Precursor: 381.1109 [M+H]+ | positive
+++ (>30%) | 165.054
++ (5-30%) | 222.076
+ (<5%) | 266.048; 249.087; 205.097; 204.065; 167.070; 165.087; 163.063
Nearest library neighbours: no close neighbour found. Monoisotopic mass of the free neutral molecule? 380.1042. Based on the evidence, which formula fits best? C17H20N2O6S. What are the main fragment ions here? 222.076 C11H12NO4+; 205.097 C11H13N2O2+; 165.054 C9H9O3+. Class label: Organic acids and derivatives > Carboxylic acids and derivatives > Amino acids, peptides, and analogues. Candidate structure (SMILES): COc1cccc(OC)c1C(=O)NC1C(=O)N2C1SC(C)(C)C2C(=O)O. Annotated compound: methicillin. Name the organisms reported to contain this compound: Tanacetum argenteum. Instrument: Orbitrap ID-X. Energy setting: 30% (normalized).
